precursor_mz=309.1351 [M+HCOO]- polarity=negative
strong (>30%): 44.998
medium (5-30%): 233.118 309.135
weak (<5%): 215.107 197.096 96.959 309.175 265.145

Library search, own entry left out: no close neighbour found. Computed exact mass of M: 264.1362. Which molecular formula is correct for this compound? C15H20O4. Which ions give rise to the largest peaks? 233.118 C14H17O3-; 215.107 C14H15O2-. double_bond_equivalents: 6. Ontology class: Lipids and lipid-like molecules > Prenol lipids. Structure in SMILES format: CC1=C2C(=CC(C)(CO)C2O)C(=O)C(C)(O)C12CC2. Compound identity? (3S,6S,7R)-illudin S. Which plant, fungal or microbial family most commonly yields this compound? Omphalotaceae. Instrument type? Orbitrap ID-X. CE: stepped or merged NCE 15/20/60.
